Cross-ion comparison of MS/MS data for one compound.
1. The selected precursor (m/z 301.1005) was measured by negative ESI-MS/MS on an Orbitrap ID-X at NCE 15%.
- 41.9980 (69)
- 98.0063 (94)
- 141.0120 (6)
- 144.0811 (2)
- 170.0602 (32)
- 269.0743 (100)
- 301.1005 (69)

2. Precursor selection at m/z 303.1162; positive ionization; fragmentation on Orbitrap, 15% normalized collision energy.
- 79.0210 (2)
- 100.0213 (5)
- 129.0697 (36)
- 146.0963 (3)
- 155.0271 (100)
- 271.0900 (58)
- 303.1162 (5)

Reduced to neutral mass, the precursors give 302.1078 from 301.1005 as [M-H]-; 302.1089 from 303.1162 as [M+H]+.
{"formula": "C16H18N2O2S", "fragments": "from the [M+H]+ precursor, 271.0900 C15H15N2OS+, 155.0271 C6H7N2OS+, 129.0697 C10H9+, 100.0213 C4H6NS+", "smiles": "COC1(CNC(=O)Nc2cccs2)Cc2ccccc2C1"}
